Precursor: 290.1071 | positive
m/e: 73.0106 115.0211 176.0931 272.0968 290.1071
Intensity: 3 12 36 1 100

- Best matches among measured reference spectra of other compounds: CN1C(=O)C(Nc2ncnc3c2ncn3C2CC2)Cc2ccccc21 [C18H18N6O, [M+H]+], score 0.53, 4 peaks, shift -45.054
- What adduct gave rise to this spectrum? [M+H]+
- State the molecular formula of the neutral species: C13H15N5OS
- What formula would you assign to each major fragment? 176.0931 C8H10N5+; 115.0211 C5H7OS+
- Suggested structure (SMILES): C(=O)(CC1CSC1)Nc1cc(-c2n[nH]c(C)n2)ccn1
- Instrument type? Orbitrap ID-X
- Collision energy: 20% (normalized)
